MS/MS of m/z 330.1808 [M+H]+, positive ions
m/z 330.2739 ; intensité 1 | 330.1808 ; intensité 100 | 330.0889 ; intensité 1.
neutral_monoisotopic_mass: 329.1739. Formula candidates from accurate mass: C15H27ClF3NO (+0.6 ppm), C18H23N3O3 (-1.3 ppm), C12H29Cl2N5O (-4.2 ppm); 18 CHNOPSFCl formulas within 5 ppm. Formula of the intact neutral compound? C18H23N3O3. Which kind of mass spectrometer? Orbitrap ID-X. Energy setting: NCE 20.
